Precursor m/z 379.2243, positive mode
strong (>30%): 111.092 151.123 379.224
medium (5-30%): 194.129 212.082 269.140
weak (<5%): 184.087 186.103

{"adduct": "[M+H]+", "neutral_mass": "378.2168", "formula": "C21H26N6O", "fragments": "269.140 C15H17N4O+, 212.082 C12H10N3O+, 194.129 C10H16N3O+, 151.123 C9H15N2+, 111.092 C6H11N2+", "smiles": "CCC(NC(=O)N1Cc2cnn(-c3ccccc3)c2C1)c1c(C)nn(C)c1C", "name": "1-phenyl-N-[1-(1,3,5-trimethyl-1H-pyrazol-4-yl)propyl]-1H,4H,5H,6H-pyrrolo[3,4-c]pyrazole-5-carboxamide", "instrument": "Bruker timsTOF Pro 2", "collision_energy": "20 eV", "ccs": "204.5"}
